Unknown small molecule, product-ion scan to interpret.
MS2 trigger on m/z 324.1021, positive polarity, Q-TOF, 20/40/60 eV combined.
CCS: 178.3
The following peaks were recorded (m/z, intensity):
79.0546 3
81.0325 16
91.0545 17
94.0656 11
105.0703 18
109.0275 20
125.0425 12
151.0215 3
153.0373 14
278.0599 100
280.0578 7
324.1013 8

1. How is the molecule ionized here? [M+H]+
2. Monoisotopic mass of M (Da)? 323.0940
3. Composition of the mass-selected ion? C14H18N3O4S+
4. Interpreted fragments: 278.0599 C12H12N3O3S+; 153.0373 C8H9OS+; 151.0215 C8H7OS+; 125.0425 C7H9S+; 105.0703 C8H9+; 91.0545 C7H7+
5. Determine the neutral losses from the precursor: C2H6O (ethanol) to 278.0599
6. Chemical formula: C14H17N3O4S
7. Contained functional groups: ester; aniline nitrogen; sulfonamide; benzene ring; pyrazole
8. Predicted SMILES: CCOC(=O)c1cc(NS(=O)(=O)c2cc(C)ccc2C)[nH]n1
9. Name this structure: ethyl 5-(2,5-dimethylbenzenesulfonamido)-1H-pyrazole-3-carboxylate
